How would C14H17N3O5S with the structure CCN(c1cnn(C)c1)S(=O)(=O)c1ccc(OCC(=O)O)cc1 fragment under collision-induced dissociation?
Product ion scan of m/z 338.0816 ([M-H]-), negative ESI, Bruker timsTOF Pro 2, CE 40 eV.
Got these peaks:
108.021 1000 | 155.989 913 [C4H2N3O2S-] | 92.026 435 [C4H2N3-] | 280.076 46 [C12H14N3O3S-].
Ion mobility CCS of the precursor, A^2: 180.6
